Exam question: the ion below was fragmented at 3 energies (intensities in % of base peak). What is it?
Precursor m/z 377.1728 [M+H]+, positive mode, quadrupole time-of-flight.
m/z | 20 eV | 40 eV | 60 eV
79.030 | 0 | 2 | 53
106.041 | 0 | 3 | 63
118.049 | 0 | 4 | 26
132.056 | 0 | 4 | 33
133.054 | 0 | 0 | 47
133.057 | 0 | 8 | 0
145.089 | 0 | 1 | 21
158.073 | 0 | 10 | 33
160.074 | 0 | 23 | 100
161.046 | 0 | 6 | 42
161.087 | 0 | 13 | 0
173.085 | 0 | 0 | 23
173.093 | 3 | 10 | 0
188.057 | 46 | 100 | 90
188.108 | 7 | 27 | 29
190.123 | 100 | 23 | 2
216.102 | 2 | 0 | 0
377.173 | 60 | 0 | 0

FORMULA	C20H20N6O2
SMILES	COc1ccc2c(c1)C1(CC1)CN(C(=O)Nc1cnn(-c3ncccn3)c1)C2
